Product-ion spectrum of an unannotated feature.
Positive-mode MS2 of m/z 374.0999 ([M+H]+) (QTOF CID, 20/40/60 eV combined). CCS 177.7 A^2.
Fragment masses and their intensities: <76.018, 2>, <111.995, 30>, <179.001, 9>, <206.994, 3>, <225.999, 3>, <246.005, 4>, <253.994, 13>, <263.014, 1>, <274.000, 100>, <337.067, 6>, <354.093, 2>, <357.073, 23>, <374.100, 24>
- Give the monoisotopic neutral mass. 373.0917
- State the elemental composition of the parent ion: C15H16ClF3N5O+
- Label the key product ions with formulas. 357.073 C15H13ClF3N4O+; 337.067 C15H12ClF2N4O+; 274.000 C10H4ClF3N3O+; 253.994 C10H3ClF2N3O+; 246.005 C9H4ClF3N3+; 111.995 C5H3ClN+
- Which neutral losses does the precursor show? H3N (ammonia) to 357.073
- What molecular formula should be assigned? C15H15ClF3N5O
- Does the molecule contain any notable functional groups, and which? amide; primary amine; pyridine; piperidine; pyrazole; trifluoromethyl; aryl chloride
- Structural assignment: NC1CCN(C(=O)c2cnn(-c3ncccc3Cl)c2C(F)(F)F)CC1
